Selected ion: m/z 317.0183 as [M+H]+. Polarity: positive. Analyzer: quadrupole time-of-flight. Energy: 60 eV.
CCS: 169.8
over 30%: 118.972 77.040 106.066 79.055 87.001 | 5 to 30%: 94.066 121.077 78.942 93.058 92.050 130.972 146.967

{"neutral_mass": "316.0107", "precursor_ion": "C12H14ClN2O2S2+", "fragments": "130.972 C5H4ClS+; 118.972 C4H4ClS+; 106.066 C7H8N+; 94.066 C6H8N+; 93.058 C6H7N+; 92.050 C6H6N+; 77.040 C6H5+", "formula": "C12H13ClN2O2S2", "rdbe": "7", "groups": "sulfonamide; pyridine; thiophene; aryl chloride", "smiles": "Cc1cccc(CNS(=O)(=O)c2cc(C)c(Cl)s2)n1"}
